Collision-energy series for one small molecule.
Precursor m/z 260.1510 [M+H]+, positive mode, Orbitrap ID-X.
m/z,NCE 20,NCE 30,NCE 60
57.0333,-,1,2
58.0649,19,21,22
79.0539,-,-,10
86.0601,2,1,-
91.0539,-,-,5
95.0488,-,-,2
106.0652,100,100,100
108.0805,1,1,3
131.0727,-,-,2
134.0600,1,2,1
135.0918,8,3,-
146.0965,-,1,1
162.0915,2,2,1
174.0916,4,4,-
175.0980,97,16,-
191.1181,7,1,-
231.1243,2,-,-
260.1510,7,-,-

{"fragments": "175.0980 C9H11N4+, 106.0652 C7H8N+, 58.0649 C3H8N+", "formula": "C13H17N5O", "smiles": "c1c(Cn2cncn2)cccc1NC(=O)C(C)CN", "name": "3-amino-2-methyl-N-{3-[(1H-1,2,4-triazol-1-yl)methyl]phenyl}propanamide"}
